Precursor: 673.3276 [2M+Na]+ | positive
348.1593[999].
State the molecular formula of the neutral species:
C17H24FNO4
Instrument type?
Bruker timsTOF Pro 2
Collision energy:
60 eV
CCS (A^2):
244.2
